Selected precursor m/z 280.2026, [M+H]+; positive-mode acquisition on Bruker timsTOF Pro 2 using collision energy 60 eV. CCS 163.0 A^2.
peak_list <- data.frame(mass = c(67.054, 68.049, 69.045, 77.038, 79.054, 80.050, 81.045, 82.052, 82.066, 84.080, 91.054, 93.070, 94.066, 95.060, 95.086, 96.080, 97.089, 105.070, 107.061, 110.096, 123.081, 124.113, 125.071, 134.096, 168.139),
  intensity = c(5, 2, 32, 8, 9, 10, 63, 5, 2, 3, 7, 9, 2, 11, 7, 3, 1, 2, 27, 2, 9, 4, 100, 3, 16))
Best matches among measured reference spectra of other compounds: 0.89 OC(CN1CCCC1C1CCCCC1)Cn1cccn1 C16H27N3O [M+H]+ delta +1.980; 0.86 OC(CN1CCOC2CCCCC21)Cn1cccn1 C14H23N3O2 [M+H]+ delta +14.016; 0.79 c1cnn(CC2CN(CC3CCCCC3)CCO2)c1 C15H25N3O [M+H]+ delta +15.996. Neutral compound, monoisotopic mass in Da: 279.1947. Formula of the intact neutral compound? C15H25N3O2. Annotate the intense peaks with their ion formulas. 125.071 C6H9N2O+, 81.045 C4H5N2+, 69.045 C3H5N2+. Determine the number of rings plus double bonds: 5. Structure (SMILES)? OC(CN1CCCC2(CCOCC2)C1)Cn1cccn1.
